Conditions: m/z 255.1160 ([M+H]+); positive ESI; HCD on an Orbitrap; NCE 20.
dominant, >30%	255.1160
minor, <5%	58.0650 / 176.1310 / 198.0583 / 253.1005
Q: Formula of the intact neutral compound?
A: C12H18N2O2S
Q: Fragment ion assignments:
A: 58.0650 C3H8N+
Q: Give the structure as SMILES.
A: CN1CCN(c2ccc(S(C)(=O)=O)cc2)CC1
